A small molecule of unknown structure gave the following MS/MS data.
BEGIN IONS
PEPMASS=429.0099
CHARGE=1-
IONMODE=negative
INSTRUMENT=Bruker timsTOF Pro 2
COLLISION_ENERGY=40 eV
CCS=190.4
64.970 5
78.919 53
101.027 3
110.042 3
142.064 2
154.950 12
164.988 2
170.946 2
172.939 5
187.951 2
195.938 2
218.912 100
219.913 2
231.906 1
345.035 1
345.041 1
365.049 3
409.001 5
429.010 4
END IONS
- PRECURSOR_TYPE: [M-H]-
- What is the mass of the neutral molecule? 430.0162
- Fragment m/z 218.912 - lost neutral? C11H12F2N2
- Formula: C17H17BrF2N2O2S
- Substructure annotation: aniline nitrogen; sulfonamide; benzene ring; pyrrolidine; aryl fluoride; aryl bromide
- Resolved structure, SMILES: O=S(=O)(NCC1CCN(c2ccc(F)cc2)C1)c1cc(Br)ccc1F
